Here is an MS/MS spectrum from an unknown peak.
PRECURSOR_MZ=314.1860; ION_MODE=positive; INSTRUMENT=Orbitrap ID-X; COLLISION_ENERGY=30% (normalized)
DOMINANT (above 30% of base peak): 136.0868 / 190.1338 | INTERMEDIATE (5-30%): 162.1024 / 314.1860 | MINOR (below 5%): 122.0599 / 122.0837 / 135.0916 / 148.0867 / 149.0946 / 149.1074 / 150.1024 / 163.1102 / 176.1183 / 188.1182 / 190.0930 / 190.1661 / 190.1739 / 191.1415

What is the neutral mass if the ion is [M+H]+? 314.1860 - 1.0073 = 313.1787 Da.
Mass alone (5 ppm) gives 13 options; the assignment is C18H23N3O2, error -1.0 ppm, RDBE 9.
Main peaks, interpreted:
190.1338 C11H16N3+, loss of C7H8O2
176.1183 C10H14N3+, loss of C8H10O2
162.1024 C9H12N3+, loss of C9H12O2
136.0868 C7H10N3+, loss of C11H14O2
Fragmentation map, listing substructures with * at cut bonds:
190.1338 *C1CCN(c2ncc(C)c(C)n2)CC1
These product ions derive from COc1ccc(OC2CCN(c3ncc(C)c(C)n3)CC2)cc1, molecular formula C18H23N3O2.
